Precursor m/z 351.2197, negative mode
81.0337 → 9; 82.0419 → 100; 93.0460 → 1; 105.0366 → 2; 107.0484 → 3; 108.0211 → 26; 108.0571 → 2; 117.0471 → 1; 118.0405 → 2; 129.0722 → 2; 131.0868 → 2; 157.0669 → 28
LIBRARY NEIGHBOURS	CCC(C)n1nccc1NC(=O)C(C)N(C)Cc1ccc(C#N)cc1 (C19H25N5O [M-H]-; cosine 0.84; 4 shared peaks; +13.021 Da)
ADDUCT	[M-H]-
CANDIDATE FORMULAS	C21H28N4O (+1.9 ppm), C11H26F2N10O (+3.0 ppm), C18H34F2O2S (+6.3 ppm); 26 CHNOPSFCl formulas within 10 ppm
FORMULA	C21H28N4O
PRECURSOR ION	C21H27N4O-
FRAGMENTS	157.0669 C11H9O-, 108.0211 C4H2N3O-, 82.0419 C3H4N3-
RDBE	10
SMILES	CCN1CCC(n2nccc2NC(=O)CC2CC2c2ccccc2)CC1
INSTRUMENT	Bruker timsTOF Pro 2
COLLISION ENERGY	60 eV
CCS	196.0
